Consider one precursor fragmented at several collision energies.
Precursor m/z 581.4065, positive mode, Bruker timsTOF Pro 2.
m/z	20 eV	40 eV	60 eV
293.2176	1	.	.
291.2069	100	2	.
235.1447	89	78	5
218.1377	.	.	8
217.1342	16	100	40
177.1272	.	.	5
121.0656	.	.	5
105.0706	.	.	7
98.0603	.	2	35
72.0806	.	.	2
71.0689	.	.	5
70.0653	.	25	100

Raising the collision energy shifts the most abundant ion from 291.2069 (C17H27N2O2+) to 70.0653 (C4H8N+).
ADDUCT: [2M+H]+
FRAGMENTS: 291.2069 C17H27N2O2+, 235.1447 C13H19N2O2+, 217.1342 C13H17N2O+, 98.0603 C5H8NO+, 70.0653 C4H8N+
FORMULA: C17H26N2O2
SMILES: CC(C)(C)OCc1cccc(CNC(=O)N2CCCC2)c1
